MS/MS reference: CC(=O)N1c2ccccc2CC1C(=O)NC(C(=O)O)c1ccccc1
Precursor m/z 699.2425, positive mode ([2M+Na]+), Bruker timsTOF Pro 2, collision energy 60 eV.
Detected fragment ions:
(210.054, 11.6) (227.080, 31.9)(C11H12N2NaO2+) (228.064, 100.0)(C11H11NNaO3+) (361.117, 82.1)(C19H18N2NaO4+)
Collision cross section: 262.6
